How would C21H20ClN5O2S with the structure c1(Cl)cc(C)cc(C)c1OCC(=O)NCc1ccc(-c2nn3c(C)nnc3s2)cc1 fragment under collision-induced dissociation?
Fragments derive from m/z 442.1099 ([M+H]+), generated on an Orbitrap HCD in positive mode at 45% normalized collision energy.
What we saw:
115.0195:12 116.0491:2 131.0600:100 145.0758:9 173.0708:3 197.0822:6 229.0547:6 230.0624:17 244.0654:4 257.0494:4 287.0846:4
